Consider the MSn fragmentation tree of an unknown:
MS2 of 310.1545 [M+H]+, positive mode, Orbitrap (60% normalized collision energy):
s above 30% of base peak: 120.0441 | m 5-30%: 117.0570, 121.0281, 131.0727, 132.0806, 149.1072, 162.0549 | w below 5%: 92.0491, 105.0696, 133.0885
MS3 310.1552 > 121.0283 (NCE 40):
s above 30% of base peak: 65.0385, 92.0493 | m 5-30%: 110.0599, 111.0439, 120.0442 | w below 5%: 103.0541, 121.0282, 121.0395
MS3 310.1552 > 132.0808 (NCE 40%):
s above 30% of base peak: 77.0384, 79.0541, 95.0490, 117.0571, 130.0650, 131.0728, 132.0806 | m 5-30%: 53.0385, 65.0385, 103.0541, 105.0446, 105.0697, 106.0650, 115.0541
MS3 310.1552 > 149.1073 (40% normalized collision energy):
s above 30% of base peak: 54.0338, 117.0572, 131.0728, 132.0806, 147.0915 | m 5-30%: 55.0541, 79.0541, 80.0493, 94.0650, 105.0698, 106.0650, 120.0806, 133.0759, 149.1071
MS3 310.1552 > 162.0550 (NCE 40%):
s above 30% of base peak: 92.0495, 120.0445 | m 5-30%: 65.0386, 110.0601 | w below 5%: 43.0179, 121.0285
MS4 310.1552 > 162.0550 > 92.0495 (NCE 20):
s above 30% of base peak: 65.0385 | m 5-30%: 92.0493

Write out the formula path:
C18H20N3O2+ -(C9H10N2O2)-> C9H10N+
C18H20N3O2+ -(C9H7NO2)-> C9H13N2+
C18H20N3O2+ -(C9H12N2)-> C9H8NO2+ -(C3H2O2)-> C6H6N+
Formula	C18H19N3O2
Smiles	CC(=O)Nc1ccc(C(=O)NCc2ccc(C3CC3)nc2)cc1
